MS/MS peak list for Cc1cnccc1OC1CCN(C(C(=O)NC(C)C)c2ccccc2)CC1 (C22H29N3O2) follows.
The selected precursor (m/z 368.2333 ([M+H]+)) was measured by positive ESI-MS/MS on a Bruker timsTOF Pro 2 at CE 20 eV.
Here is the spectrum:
148.1129 49 C10H14N+
172.1125 43 C12H14N+
259.1808 999 C16H23N2O+
281.1658 238 C18H21N2O+
368.2337 770 C22H30N3O2+
Collision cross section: 196.5
